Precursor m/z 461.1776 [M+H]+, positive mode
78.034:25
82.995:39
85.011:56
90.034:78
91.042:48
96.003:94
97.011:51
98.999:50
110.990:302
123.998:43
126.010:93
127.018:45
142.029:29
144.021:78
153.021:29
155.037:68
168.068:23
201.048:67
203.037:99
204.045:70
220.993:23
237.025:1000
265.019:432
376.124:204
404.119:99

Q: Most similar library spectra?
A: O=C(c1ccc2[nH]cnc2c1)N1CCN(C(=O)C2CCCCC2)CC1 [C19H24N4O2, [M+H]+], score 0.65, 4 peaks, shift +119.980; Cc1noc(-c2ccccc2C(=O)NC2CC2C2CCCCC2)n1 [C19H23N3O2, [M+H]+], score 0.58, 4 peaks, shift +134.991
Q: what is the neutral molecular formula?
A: C23H29ClN4O2S
Q: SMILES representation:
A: Cc1ncc(Cl)cc1NCc1ccc(C(=O)NC(CC2CCCC2)C(=O)NC2CC2)s1
Q: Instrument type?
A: Orbitrap ID-X, MSn scans merged into one pseudo-MS2
Q: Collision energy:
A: NCE 20/30/40/60 merged
